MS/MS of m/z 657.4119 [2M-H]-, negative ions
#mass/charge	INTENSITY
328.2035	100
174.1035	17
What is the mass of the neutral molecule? 329.2103. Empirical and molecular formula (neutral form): C19H27N3O2. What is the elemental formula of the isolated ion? C38H53N6O4-. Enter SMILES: c1(C(CC)NC(=O)CCCC2CCOCC2)nc2ccccc2[nH]1. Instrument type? Bruker timsTOF Pro 2. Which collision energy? 20/40/60 eV combined. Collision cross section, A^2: 257.9.
